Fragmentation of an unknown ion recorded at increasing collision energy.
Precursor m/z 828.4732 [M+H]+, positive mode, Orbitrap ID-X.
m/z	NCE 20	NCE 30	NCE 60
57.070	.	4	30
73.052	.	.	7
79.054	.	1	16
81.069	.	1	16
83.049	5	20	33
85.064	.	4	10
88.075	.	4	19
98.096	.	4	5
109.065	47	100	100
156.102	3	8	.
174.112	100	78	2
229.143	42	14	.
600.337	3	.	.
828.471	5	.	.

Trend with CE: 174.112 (C8H16NO3+) dominant early, 109.065 (C7H9O+) dominant late.
{"fragments": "229.143 C12H21O4+, 174.112 C8H16NO3+, 109.065 C7H9O+, 88.075 C4H10NO+, 83.049 C5H7O+, 81.069 C6H9+, 79.054 C6H7+, 57.070 C4H9+", "formula": "C42H69NO15", "smiles": "COC1C(OC(C)=O)CC(=O)OC(C)CC=CC=CC(O)C(C)CC(CC=O)C1OC1OC(C)C(OC2CC(C)(O)C(OC(=O)CC(C)C)C(C)O2)C(N(C)C)C1O", "name": "josamycin"}
